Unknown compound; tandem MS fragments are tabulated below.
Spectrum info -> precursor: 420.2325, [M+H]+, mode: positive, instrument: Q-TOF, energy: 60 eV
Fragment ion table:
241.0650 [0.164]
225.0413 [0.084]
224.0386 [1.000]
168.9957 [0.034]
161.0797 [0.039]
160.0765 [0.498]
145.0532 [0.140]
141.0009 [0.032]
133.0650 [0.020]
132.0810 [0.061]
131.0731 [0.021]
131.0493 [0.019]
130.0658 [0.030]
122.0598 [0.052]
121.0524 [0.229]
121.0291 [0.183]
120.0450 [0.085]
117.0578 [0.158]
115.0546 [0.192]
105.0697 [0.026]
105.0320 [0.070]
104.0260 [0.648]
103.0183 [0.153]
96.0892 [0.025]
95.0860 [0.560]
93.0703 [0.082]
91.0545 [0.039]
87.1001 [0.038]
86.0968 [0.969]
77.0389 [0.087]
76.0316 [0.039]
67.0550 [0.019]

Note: [M+H]+ assumed; M = 420.2325 - 1.0073 = 419.2252 Da.
Accurate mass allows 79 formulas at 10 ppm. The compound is C22H33N3O3S (+2.3 ppm, 8 rings plus double bonds).
Peak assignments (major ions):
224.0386 C10H10NO3S+, loss of C12H24N2
121.0524 C7H7NO+, loss of C15H27N2O2S
117.0578 C8H7N+, loss of C14H27N2O3S
95.0860 C7H11+, loss of C15H23N3O3S
86.0968 C5H12N+, loss of C17H22N2O3S
Observed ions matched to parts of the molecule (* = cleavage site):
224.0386 *C(=O)c1ccc(S(=O)(=O)NC2CC2)cc1
121.0524 *NC(=O)c1ccc(*)cc1
95.0860 *CC1(*)CCCCC1
86.0968 *N1CCCCC1
Output: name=4-(cyclopropylsulfamoyl)-N-{[1-(piperidin-1-yl)cyclohexyl]methyl}benzamide; formula=C22H33N3O3S; smiles=O=C(NCC1(N2CCCCC2)CCCCC1)c1ccc(S(=O)(=O)NC2CC2)cc1
